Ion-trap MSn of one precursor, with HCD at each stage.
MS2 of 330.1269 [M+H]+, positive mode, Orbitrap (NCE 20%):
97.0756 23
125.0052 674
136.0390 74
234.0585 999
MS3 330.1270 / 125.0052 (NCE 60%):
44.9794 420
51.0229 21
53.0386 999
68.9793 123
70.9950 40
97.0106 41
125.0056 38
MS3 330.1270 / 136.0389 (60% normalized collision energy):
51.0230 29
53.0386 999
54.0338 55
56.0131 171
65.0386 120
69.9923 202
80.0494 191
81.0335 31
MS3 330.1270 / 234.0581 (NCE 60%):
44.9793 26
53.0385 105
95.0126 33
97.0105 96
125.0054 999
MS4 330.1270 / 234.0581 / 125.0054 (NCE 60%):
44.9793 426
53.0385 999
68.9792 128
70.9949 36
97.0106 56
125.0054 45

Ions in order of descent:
C17H20N3O2S+, minus C11H15N3O gives C6H5OS+
C17H20N3O2S+, minus C10H14N2S gives C7H6NO2+
C17H20N3O2S+, minus C5H8N2 gives C12H12NO2S+, minus C6H7NO gives C6H5OS+
- Write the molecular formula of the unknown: C17H19N3O2S
- Proposed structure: Cc1csc(C(=O)NCC(c2ccco2)n2nc(C)cc2C)c1
